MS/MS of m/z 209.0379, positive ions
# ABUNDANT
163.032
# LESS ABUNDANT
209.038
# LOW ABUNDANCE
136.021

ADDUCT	[M+H]+
CANDIDATE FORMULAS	C9H8N2O2S (-0.1 ppm), C7H2F2N6 (-1.3 ppm), C8H10ClFO3 (+1.8 ppm), C9H5F5 (-2.5 ppm); 5 CHNOPSFCl formulas within 5 ppm
FORMULA	C9H8N2O2S
PRECURSOR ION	C9H9N2O2S+
FRAGMENTS	163.032 C8H7N2S+
NEUTRAL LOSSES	CH2O2 (formic acid (or H2O + CO)) to 163.032
SMILES	O=C(O)CNc1nc2ccccc2s1
INSTRUMENT	Orbitrap ID-X
COLLISION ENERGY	30% (normalized)
